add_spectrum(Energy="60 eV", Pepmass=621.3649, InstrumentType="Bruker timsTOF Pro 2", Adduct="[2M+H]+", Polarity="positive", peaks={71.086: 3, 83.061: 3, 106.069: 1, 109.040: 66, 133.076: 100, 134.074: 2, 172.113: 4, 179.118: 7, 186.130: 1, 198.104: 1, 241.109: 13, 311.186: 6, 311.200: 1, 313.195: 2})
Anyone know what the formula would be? C18H22N4O. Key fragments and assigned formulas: 311.186 C18H23N4O+; 241.109 C13H13N4O+; 179.118 C10H15N2O+; 133.076 C8H9N2+; 109.040 C5H5N2O+. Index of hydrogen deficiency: 10. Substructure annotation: amide; nitrile; benzene ring; pyrazole. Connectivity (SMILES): CCC(CC)n1ncc(C(=O)Nc2ccccc2CC#N)c1C.
